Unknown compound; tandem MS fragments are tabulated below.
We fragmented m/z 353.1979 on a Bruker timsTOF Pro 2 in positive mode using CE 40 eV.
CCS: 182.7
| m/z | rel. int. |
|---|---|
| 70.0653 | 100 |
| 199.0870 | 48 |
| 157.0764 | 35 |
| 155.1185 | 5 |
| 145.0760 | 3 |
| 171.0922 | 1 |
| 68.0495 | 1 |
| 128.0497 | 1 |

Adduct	[M+H]+
Diagnostic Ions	70.0653 = pyrrolinium (proline/pyrrolidine immonium)
Formula	C20H24N4O2
Rdbe	11
Smiles	O=C(NC1CC1)C1CCCN1C(=O)CCc1cnn(-c2ccccc2)c1
